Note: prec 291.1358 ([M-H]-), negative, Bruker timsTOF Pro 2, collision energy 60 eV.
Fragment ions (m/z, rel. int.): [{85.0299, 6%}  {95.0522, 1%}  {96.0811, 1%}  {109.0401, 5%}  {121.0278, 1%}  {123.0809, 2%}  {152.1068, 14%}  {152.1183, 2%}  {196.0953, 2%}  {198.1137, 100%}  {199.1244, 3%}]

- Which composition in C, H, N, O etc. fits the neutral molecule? C15H20N2O4
- Structure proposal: O=C(O)C1CCC(C2CCN(C(=O)c3ccc[nH]3)CC2)O1
